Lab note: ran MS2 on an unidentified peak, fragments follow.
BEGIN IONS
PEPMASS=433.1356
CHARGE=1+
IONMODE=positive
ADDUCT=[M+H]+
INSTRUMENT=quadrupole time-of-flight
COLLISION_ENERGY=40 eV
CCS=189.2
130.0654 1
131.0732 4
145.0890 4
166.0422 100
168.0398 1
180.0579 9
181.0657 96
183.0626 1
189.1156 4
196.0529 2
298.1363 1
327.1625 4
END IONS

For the [M+H]+ case the neutral comes to 433.1356 - 1.0073 = 432.1283 Da.
Accurate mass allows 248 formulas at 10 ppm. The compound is C22H25ClN2O3S (+2.0 ppm, 11 rings plus double bonds).
Which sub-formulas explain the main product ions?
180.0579 C10H11ClN+, loss of C12H15NO3S
166.0422 C9H9ClN+, loss of C13H17NO3S
145.0890 C10H11N+, loss of C12H15ClNO3S
131.0732 C9H9N+, loss of C13H17ClNO3S
Assign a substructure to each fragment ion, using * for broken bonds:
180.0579 *N1CC(C)(C)c2c(Cl)cccc21
Result: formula C22H25ClN2O3S, SMILES C1CN(C(C)=O)CCc2cc(S(=O)(=O)N3CC(C)(C)c4c(Cl)cccc43)ccc21
